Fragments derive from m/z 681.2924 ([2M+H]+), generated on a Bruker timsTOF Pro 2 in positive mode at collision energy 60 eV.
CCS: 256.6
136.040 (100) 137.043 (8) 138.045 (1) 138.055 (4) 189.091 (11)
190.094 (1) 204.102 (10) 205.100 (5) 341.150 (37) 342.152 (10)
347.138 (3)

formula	C19H20N2O4
precursor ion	C38H41N4O8+
fragments	341.150 C19H21N2O4+; 204.102 C12H14NO2+; 189.091 C12H13O2+; 138.055 C7H8NO2+; 136.040 C7H6NO2+
smiles	Cn1cc(C(=O)N2CCCC2c2cccc3c2OCCO3)ccc1=O
name	5-[2-(2,3-dihydro-1,4-benzodioxin-5-yl)pyrrolidine-1-carbonyl]-1-methyl-1,2-dihydropyridin-2-one
